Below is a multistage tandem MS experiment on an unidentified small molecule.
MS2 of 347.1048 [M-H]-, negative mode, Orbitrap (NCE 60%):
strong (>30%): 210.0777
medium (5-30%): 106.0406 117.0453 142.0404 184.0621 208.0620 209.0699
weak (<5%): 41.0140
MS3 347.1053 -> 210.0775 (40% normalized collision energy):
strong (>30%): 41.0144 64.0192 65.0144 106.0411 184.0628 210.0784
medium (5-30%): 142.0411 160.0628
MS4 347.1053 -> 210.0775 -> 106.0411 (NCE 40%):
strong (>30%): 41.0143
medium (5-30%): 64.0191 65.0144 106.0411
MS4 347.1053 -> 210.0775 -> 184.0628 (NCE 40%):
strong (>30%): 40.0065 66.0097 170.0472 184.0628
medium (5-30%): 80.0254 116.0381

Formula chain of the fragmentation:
C18H12FN6O- -(C7H4FNO)-> C11H8N5- -(C2H2)-> C9H6N5-
FORMULA: C18H13FN6O
SMILES: Cc1c(C(=O)Nc2ccc(F)cc2)cnc2nc(-c3cccnc3)nn12
